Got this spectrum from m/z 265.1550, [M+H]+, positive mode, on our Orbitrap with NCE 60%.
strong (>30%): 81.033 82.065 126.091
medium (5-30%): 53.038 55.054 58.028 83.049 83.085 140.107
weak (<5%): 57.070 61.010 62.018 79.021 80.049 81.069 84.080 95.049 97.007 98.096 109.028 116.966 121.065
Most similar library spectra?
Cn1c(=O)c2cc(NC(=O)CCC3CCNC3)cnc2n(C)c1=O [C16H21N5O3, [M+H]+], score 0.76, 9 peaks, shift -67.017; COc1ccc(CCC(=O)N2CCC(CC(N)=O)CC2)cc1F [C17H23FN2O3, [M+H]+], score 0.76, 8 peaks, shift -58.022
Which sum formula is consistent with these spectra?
C14H20N2O3
What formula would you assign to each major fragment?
126.091 C7H12NO+; 82.065 C5H8N+; 81.033 C5H5O+; 58.028 C2H4NO+; 55.054 C4H7+
Molecular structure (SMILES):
CNC(=O)CC1CCN(C(=O)Cc2ccoc2)CC1
